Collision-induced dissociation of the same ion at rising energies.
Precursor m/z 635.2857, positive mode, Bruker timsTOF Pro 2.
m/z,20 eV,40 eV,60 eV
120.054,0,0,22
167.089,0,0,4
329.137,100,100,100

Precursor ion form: [2M+Na]+
What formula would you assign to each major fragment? 329.137 C18H18N4NaO+; 120.054 C4H7N3Na+
State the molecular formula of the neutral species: C18H18N4O
Assigned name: 1-(diphenylmethyl)-3-(1-methyl-1H-pyrazol-3-yl)urea
Give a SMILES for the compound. Cn1ccc(NC(=O)NC(c2ccccc2)c2ccccc2)n1
